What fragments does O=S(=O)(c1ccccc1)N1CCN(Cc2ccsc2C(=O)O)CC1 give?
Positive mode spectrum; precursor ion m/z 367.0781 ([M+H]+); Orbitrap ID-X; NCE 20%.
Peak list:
367.0773=999, 141.0003=221, 227.0848=122, 83.0601=50, 208.0664=43, 349.0666=36, 84.0680=35, 184.0426=33, 97.0105=33, 207.0586=22
